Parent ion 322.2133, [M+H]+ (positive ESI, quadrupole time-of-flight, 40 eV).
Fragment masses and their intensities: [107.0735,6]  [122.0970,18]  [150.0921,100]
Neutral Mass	321.2052
Formula	C17H27N3O3
Smiles	C(c1c(C)cc(OC)nc1C)N1CCCC(O)(CC(=O)NC)C1
